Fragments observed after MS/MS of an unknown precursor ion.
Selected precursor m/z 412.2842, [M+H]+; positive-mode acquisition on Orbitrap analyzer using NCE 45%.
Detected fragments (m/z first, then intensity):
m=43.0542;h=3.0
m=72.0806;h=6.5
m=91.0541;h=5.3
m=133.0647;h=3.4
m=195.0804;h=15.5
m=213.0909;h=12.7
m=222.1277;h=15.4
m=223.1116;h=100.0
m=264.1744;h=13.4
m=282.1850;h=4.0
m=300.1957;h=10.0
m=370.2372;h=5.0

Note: [M+H]+ assumed; M = 412.2842 - 1.0073 = 411.2769 Da.
5 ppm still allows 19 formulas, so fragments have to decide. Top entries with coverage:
C26H37NO3 -1.0 ppm, 100%
C21H38ClN5O +1.1 ppm, 24%
C17H39FN5O3P -1.3 ppm, 29%
The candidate C26H37NO3 wins on explained fragment intensity; error -1.0 ppm, RDBE 9.
Assign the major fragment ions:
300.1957 C19H26NO2+, loss of C7H12O
264.1744 C19H22N+, loss of C7H16O3
223.1116 C16H15O+, loss of C10H23NO2
213.0909 C14H13O2+, loss of C12H25NO
195.0804 C14H11O+, loss of C12H27NO2
91.0541 C7H7+, loss of C19H31NO3; benzyl/tropylium
72.0806 C4H10N+, loss of C22H28O3
Putative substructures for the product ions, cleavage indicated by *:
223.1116 *CCC(c1ccccc1)c1cc(CO)ccc1*
213.0909 *Oc1ccc(CO)cc1C(*)c1ccccc1
195.0804 *c1ccc(CO)cc1C(*)c1ccccc1
91.0541 *C(*)c1ccccc1
Name: Fesoterodine; Formula: C26H37NO3; SMILES: CC(C)C(=O)Oc1ccc(CO)cc1C(CCN(C(C)C)C(C)C)c1ccccc1
